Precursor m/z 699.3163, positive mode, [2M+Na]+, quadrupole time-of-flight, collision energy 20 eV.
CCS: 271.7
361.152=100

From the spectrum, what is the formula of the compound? C20H22N2O3
Note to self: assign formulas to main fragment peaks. 361.152 C20H22N2NaO3+
